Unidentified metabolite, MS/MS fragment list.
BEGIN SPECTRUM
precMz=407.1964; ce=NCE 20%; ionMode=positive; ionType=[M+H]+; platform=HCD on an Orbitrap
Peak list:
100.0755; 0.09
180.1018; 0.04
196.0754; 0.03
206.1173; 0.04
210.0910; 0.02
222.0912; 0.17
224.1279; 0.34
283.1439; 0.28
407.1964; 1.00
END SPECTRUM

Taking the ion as [M+H]+, the neutral mass is 407.1964 - 1.0073 = 406.1891 Da.
Candidate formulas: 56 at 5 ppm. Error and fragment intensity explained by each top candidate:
C24H26N2O4 -0.3 ppm, 100%
C15H28FN6O4P -0.6 ppm, 96%
C14H24F2N8O4 +0.7 ppm, 96%
C18H27N6O3P +2.2 ppm, 100%
C17H23FN8O3 +3.5 ppm, 100%
Tied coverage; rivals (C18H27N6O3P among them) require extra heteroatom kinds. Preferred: C24H26N2O4, -0.3 ppm, RDBE 13.
Product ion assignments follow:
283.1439 C17H19N2O2+, loss of C7H8O2
224.1279 C12H18NO3+, loss of C12H9NO
222.0912 C15H12NO+, loss of C9H15NO3
206.1173 C12H16NO2+, loss of C12H11NO2
180.1018 C10H14NO2+, loss of C14H13NO2
100.0755 C5H10NO+, loss of C19H17NO3
Solution: carvedilol (C24H26N2O4), SMILES COc1ccccc1OCCNCC(O)COc1cccc2[nH]c3ccccc3c12.
Molecule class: Carbazoles
